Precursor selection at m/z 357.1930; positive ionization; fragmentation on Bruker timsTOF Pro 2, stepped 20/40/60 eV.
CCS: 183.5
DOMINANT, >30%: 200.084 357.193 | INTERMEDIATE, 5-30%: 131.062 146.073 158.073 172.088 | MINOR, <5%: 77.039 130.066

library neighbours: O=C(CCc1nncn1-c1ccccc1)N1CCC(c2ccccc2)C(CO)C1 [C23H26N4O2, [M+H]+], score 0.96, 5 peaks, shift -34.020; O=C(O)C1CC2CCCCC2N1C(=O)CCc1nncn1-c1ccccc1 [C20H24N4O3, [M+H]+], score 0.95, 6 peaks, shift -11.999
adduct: [M+H]+
candidate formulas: C19H24N4O3 (+2.5 ppm), C11H28N6O5S (+4.3 ppm), C16H34ClO4P (-7.3 ppm); 48 CHNOPSFCl formulas within 10 ppm
formula: C19H24N4O3
fragments: 200.084 C11H10N3O+, 172.088 C10H10N3+, 158.073 C9H8N3+, 146.073 C8H8N3+
smiles: c1(CCC(=O)N2CCCC(CCC(=O)O)C2)nncn1-c1ccccc1
name: 3-{1-[3-(4-phenyl-4H-1,2,4-triazol-3-yl)propanoyl]piperidin-3-yl}propanoic acid
